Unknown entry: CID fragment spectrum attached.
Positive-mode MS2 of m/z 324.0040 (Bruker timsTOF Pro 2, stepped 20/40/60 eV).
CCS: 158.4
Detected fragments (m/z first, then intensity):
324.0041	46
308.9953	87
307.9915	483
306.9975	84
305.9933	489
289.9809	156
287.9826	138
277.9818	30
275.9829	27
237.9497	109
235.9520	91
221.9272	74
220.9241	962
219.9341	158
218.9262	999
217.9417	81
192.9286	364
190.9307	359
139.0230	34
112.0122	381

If [M+H]+ is correct, the neutral compound is 324.0040 - 1.0073 = 322.9967 Da.
Elemental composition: C11H12BrF2NO3, -0.4 ppm, RDBE 5.
My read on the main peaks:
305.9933 C11H11BrF2NO2+, loss of water (H2O)
287.9826 C11H9BrF2NO+, loss of two waters (H4O2)
235.9520 C7H5BrF2NO+, loss of C4H8O2
219.9341 C7H3BrF2O+, loss of C4H10NO2
218.9262 C7H2BrF2O+, loss of C4H11NO2
217.9417 C7H3BrF2N+, loss of C4H10O3
190.9307 C6H2BrF2+, loss of C5H11NO3
139.0230 C7H3F2N+, loss of C4H10BrO3
112.0122 C6H2F2+, loss of C5H11BrNO3
We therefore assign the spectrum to OC(C)C(CO)NC(=O)c1cc(F)cc(Br)c1F, a compound of formula C11H12BrF2NO3.
Remember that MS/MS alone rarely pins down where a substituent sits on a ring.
